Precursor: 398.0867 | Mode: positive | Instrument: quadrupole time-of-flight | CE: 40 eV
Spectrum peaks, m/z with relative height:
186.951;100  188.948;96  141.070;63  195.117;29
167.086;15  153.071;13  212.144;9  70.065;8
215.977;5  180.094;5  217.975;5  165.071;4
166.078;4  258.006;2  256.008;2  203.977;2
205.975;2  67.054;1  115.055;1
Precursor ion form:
[M+H]+
Monoisotopic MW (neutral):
397.0790
Parent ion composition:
C20H21BrN3O+
Which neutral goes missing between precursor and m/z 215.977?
C14H14
Provide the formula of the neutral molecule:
C20H20BrN3O
Proposed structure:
Cc1n[nH]c(C(=O)N2CCCC2Cc2cccc3ccccc23)c1Br
